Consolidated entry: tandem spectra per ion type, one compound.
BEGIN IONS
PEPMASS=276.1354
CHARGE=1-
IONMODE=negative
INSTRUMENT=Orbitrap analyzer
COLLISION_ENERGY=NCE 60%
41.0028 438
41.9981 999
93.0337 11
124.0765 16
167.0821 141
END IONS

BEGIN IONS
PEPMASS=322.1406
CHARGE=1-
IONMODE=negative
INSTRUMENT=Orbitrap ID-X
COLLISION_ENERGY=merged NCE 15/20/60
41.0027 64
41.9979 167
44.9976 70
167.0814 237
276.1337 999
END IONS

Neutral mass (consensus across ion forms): 277.1427 from 276.1354 as [M-H]-; 277.1424 from 322.1406 as [M+HCOO]-
- State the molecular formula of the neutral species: C14H19N3O3
- Fragmentation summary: from the [M+HCOO]- precursor, 41.9979 CNO-; 41.0027 C2HO-
- Which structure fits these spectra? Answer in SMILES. NC(=O)C1(NC(=O)c2cc(C3CC3)no2)CCCCC1
